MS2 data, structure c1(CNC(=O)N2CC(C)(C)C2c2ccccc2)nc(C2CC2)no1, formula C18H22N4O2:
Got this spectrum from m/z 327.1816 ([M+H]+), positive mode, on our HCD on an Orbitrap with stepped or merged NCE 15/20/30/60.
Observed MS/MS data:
abundant (above 30% of base peak): 140.0819 / 166.0612 / 195.0878
less abundant (5-30%): 105.0697 / 109.0395 / 145.1012 / 183.0879 / 327.1821
